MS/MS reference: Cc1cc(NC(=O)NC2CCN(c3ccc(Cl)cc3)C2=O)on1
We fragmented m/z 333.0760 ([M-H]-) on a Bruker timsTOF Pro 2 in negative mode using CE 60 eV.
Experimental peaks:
  65.016:7
  97.042:51
  110.027:19
  111.019:11
  126.012:100
  134.028:5
  135.020:4
  152.026:7
CCS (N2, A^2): 182.3
